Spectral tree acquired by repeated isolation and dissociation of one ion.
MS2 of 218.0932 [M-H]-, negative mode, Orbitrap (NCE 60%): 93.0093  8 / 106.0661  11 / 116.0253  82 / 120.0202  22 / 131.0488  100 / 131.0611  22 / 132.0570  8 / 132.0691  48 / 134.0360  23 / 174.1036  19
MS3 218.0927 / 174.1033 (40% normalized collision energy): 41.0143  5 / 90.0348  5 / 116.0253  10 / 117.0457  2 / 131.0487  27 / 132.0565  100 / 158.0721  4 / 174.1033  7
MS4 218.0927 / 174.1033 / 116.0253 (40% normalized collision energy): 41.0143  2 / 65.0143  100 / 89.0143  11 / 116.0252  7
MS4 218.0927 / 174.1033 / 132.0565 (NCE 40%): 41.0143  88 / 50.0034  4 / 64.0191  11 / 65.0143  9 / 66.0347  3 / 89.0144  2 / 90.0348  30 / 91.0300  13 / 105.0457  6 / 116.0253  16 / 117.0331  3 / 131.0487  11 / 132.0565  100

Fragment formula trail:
C11H12N3O2-, minus CO2 gives C10H12N3-, minus C4H10 gives C6H2N3-
C11H12N3O2-, minus CO2 gives C10H12N3-, minus C3H6 gives C7H6N3-
{"formula": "C11H13N3O2", "smiles": "Cc1cc(C(=O)O)c2cnn(C(C)C)c2n1", "name": "1-Isopropyl-6-methyl-1H-pyrazolo[3,4-b]pyridine-4-carboxylic acid"}
